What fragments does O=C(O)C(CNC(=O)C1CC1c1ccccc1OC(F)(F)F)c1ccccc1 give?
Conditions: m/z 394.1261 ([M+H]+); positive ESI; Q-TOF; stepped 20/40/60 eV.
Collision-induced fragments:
103.0549 128
115.0548 757
120.0813 169
143.0496 440
145.0454 181
229.0475 999
348.1213 293
376.1161 315
